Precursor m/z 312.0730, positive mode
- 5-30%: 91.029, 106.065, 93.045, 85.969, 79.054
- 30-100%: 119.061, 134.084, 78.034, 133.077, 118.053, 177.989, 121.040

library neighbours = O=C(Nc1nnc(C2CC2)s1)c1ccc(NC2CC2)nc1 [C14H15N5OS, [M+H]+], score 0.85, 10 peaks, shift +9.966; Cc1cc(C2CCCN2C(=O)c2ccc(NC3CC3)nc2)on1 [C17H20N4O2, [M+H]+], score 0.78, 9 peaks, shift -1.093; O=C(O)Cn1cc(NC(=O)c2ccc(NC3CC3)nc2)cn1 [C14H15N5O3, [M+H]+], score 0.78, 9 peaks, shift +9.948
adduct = [M+H]+
formula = C12H11F2N5OS
fragments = 177.989 C4H2F2N3OS+, 121.040 C6H5N2O+, 119.061 C7H7N2+, 91.029 C5H3N2+, 78.034 C5H4N+
smiles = C1CC1Nc1ccc(C(=O)Nc2nnc(C(F)F)s2)cn1
instrument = Bruker timsTOF Pro 2
collision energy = 60 eV
ccs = 170.5
